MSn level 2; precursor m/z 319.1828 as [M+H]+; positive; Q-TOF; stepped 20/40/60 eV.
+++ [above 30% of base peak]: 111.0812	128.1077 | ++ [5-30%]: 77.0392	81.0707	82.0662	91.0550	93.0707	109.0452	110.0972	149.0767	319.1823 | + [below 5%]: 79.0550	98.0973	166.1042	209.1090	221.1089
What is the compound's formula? C18H23FN2O2. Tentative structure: O=C(NC1CC(c2ccccc2F)C1)NC1CC12CCOCC2.
